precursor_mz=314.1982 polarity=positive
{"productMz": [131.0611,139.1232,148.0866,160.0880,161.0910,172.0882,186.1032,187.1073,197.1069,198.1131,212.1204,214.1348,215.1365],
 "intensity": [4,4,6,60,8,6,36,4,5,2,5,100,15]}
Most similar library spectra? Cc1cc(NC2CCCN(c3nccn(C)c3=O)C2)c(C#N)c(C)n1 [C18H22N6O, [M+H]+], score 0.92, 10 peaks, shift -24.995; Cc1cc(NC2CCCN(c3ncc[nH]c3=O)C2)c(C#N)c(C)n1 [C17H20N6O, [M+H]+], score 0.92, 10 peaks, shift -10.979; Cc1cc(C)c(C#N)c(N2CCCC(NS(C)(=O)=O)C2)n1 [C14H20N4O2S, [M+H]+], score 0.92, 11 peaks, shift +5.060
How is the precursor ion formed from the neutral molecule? [M+H]+
Candidate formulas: C17H23N5O (+2.1 ppm), C16H28ClN3O (-3.7 ppm), C14H27N5OS (-8.6 ppm); 17 CHNOPSFCl formulas within 10 ppm
Provide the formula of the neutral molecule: C17H23N5O
Formula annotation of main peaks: 214.1348 C13H16N3+; 186.1032 C11H12N3+; 160.0880 C9H10N3+
What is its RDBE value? 9
Predicted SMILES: Cc1cc(C)c(C#N)c(N2CCCC(N3CCNCC3=O)C2)n1
Instrument: Bruker timsTOF Pro 2
Which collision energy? 40 eV
CCS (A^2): 173.2
